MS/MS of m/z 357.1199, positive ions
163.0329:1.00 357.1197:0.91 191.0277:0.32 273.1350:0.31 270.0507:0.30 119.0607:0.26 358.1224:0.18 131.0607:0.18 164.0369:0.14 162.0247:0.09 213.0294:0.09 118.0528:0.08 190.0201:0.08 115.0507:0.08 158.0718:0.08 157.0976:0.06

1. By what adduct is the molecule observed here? [M+H]+
2. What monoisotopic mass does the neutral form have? 356.1119
3. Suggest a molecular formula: C15H18F2N4O2S
4. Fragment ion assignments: 273.1350 C14H17N4O2+; 270.0507 C11H10F2N3OS+; 213.0294 C9H7F2N2S+; 191.0277 C9H7N2OS+; 163.0329 C8H7N2S+; 162.0247 C8H6N2S+; 131.0607 C8H7N2+; 119.0607 C7H7N2+
5. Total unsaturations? 8
6. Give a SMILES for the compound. FC(F)Sc1nc2ccccc2n1CC(=O)NCC(=O)NC(C)C
7. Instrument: Bruker timsTOF Pro 2
8. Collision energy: 20/40/60 eV combined
9. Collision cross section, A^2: 183.9
